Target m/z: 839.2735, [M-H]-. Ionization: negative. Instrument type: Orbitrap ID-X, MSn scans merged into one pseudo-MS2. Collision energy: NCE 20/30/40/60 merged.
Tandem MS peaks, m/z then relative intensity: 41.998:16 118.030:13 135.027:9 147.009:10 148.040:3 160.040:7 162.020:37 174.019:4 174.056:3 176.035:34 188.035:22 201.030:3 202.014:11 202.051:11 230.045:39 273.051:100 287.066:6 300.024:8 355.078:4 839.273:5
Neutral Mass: 840.2820
Precursor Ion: C42H44ClN8O7S-
Fragments: 176.035 C9H6NO3-, 162.020 C8H4NO3-, 147.009 C8H3O3-, 118.030 C7H4NO-, 41.998 CNO-
Diagnostic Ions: 41.998 = cyanate
Formula: C42H45ClN8O7S
Rdbe: 24
Groups: amide; imide; benzene ring; thiophene; aryl chloride; long alkyl chain
Name: dBET6
Smiles: Cc1sc2c(c1C)C(c1ccc(Cl)cc1)=NC(CC(=O)NCCCCCCCCNC(=O)COc1cccc3c1C(=O)N(C1CCC(=O)NC1=O)C3=O)c1nnc(C)n1-2
